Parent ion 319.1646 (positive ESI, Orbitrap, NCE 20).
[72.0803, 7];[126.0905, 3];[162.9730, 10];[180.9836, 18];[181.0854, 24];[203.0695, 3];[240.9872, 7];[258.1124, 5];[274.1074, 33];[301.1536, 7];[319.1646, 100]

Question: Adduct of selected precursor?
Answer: [M+H]+
Question: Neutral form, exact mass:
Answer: 318.1580
Question: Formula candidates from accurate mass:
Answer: C13H26F3O3P (+0.5 ppm), C17H22N2O4 (-2.0 ppm), C12H22F4N2O3 (+2.1 ppm), C9H24ClFN6O3 (-2.9 ppm), C17H25ClF2O (+3.5 ppm); 18 CHNOPSFCl formulas within 5 ppm
Question: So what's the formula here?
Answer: C17H22N2O4
Question: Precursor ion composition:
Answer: C17H23N2O4+
Question: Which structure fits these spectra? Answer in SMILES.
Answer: COc1cc(C(=O)NN=CC2CC=CCC2)cc(OC)c1OC
